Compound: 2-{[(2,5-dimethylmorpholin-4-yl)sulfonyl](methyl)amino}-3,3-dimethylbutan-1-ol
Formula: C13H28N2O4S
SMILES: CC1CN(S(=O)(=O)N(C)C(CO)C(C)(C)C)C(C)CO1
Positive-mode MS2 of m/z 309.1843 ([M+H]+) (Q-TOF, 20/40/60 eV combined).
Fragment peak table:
(70.065,4) [C4H8N+] (83.086,8) [C6H11+] (84.081,6) [C5H10N+] (98.096,5) [C6H12N+]
(100.076,6) [C5H10NO+] (112.076,6) [C6H10NO+] (116.107,25) [C6H14NO+] (151.054,12)
(178.054,11) [C6H12NO3S+] (209.096,100) [C7H17N2O3S+] (211.092,6) (309.185,22) [C13H29N2O4S+]
CCS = 165.6
